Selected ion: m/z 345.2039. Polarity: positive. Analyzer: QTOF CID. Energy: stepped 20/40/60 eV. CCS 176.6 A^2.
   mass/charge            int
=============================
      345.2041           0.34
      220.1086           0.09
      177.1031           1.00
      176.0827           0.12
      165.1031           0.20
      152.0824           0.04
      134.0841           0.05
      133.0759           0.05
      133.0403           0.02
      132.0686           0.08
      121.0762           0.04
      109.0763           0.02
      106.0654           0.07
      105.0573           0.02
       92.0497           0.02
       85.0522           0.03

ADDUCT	[M+H]+
FORMULA	C17H24N6O2
SMILES	Cn1cc(CCNC(=O)NCc2ccc(N3CCOCC3)nc2)cn1
